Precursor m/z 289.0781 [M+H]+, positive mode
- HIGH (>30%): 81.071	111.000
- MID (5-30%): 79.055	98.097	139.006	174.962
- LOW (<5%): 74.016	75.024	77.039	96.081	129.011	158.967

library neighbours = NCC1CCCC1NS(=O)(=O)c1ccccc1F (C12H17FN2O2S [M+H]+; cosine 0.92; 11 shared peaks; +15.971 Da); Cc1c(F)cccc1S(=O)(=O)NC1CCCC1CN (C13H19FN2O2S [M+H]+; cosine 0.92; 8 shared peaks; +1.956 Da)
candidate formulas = C12H17ClN2O2S (+3.1 ppm), C11H22Cl2O2S (-3.2 ppm), C9H16Cl2F2N4 (-4.1 ppm), C13H9F5N2 (+7.8 ppm); 52 CHNOPSFCl formulas within 10 ppm
formula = C12H17ClN2O2S
diagnostic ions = 77.039 = phenyl
groups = primary amine; sulfonamide; benzene ring; aryl chloride
smiles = NC1CCCCC1NS(=O)(=O)c1ccc(Cl)cc1
instrument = Bruker timsTOF Pro 2
collision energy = 40 eV
ccs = 167.6
